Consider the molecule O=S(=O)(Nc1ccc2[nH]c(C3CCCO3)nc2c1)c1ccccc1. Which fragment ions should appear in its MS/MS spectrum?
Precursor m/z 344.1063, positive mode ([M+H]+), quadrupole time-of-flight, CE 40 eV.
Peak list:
# m/e | I | annotation
133.0639 | 7 | 
146.0718 | 16 | C8H8N3+
172.0874 | 8 | C10H10N3+
173.0948 | 9 | 
184.0872 | 5 | C11H10N3+
185.0950 | 44 | 
203.1058 | 100 | 
344.1066 | 5 | C17H18N3O3S+
